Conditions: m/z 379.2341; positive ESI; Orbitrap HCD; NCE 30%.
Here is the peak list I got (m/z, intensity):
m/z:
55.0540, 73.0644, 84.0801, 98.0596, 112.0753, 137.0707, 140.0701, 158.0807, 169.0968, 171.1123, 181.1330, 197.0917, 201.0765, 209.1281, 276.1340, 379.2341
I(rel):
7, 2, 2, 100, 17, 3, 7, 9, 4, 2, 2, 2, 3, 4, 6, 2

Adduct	[M+H]+
Formula	C19H30N4O4
Smiles	COCC1(c2noc(C3CCN(C(=O)N4CCCC4)CC3)n2)CCOCC1
